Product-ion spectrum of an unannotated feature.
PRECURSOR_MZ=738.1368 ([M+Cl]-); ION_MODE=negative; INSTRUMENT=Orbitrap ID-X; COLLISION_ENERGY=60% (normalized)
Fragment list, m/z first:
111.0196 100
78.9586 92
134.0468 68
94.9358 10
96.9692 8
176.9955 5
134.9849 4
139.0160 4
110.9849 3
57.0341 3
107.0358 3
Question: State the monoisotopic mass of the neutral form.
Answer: 703.1673
Question: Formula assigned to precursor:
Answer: C25H34ClN7O13PS-
Question: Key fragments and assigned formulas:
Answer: 134.0468 C5H4N5-, 111.0196 C4H3N2O2-, 96.9692 H2O4P-, 78.9586 O3P-
Question: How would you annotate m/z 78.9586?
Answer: O3P-
Question: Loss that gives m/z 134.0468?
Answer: C20H30ClN2O13PS
Question: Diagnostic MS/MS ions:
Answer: 134.0468 = deprotonated adenine, 96.9692 = dihydrogen phosphate, 78.9586 = metaphosphate
Question: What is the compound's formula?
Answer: C25H34N7O13PS
Question: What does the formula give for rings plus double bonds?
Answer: 13
Question: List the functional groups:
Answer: alcohol; methoxy; imidazole; pyrimidine
Question: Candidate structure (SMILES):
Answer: COC1C(OP(=O)(OCC2OC(n3cnc4c(N)ncnc43)CC2O)SCOC(=O)OC(C)C)C(CO)OC1n1ccc(=O)[nH]c1=O
Question: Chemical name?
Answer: Inarigivir soproxil
